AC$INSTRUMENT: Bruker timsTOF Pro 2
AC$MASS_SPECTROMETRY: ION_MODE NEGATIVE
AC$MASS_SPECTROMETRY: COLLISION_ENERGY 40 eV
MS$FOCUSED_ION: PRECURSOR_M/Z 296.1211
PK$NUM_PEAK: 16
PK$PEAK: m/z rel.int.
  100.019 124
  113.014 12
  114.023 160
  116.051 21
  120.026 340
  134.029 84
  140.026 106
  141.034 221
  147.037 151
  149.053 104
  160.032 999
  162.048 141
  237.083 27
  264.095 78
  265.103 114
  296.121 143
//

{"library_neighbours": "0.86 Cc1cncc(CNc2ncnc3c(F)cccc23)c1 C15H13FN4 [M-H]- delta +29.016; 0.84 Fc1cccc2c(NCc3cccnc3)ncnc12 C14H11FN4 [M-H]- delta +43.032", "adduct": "[M-H]-", "formula": "C17H16FN3O", "fragments": "162.048 C8H5FN3-; 160.032 C8H3FN3-; 147.037 C8H4FN2-", "smiles": "COCc1cccc(CNc2ncnc3c(F)cccc23)c1"}
